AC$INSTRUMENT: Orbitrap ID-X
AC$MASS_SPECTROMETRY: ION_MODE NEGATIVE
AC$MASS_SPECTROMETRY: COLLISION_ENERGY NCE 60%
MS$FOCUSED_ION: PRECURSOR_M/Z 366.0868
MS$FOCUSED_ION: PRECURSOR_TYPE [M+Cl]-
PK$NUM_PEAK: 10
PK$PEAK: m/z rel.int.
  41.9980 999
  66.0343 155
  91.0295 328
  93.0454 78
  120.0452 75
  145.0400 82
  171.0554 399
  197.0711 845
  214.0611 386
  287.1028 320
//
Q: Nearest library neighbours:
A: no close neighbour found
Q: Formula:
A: C16H17N3O5
Q: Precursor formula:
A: C16H17ClN3O5-
Q: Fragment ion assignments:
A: 287.1028 C15H15N2O4-; 120.0452 C7H6NO-; 93.0454 C5H5N2-; 91.0295 C5H3N2-; 41.9980 CNO-
Q: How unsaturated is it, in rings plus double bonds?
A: 10
Q: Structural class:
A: Pyrimidine nucleosides / Pyrimidine 2-deoxyribonucleosides
Q: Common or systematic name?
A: N4-Benzoyl-2'-deoxycytidine
Q: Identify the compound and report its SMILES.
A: O=C(Nc1ccn(C2CC(O)C(CO)O2)c(=O)n1)c1ccccc1
